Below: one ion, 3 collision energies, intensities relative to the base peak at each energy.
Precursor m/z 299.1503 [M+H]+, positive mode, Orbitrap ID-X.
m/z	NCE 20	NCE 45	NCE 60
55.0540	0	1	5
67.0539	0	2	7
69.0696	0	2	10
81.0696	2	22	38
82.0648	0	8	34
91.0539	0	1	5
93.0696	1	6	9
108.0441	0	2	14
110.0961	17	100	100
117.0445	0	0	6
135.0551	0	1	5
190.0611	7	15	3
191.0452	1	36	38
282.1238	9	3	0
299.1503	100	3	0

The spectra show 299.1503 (C16H19N4O2+) as the strongest signal at low energy, with 110.0961 (C7H12N+) taking its place at high energy.
Peak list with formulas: 190.0611 C9H8N3O2+, 110.0961 C7H12N+, 108.0441 C6H6NO+, 82.0648 C5H8N+, 81.0696 C6H9+, 69.0696 C5H9+
Empirical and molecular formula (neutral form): C16H18N4O2
Q: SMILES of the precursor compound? O=C(NC12CCCC1NCC2)c1coc(-c2ccccn2)n1
